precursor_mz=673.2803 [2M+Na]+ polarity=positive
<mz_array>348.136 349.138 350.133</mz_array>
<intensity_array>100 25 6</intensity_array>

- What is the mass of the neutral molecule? 325.1460
- MolecularFormula: C15H23N3O3S
- Instrument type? Bruker timsTOF Pro 2
- CE: stepped 20/40/60 eV
- CCS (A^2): 236.4
